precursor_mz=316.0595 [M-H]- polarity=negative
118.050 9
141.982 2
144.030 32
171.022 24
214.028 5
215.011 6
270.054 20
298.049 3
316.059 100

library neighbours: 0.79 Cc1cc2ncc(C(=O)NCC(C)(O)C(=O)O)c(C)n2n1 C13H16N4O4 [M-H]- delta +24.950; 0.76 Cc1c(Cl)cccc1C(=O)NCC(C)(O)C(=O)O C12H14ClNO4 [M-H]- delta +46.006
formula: C13H16ClNO6
fragments: 270.054 C12H13ClNO4-, 214.028 C9H9ClNO3-, 171.022 C8H8ClO2-, 144.030 C5H6NO4-, 118.050 C4H8NO3-
neutral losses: CH2O2 (formic acid (or H2O + CO)) to 270.054
rdbe: 6
groups: carboxylic acid; amide; phenol; alcohol; benzene ring; aryl chloride
smiles: CCOc1cc(C(=O)NCC(C)(O)C(=O)O)cc(Cl)c1O
instrument: Bruker timsTOF Pro 2
collision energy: 20 eV
ccs: 171.9
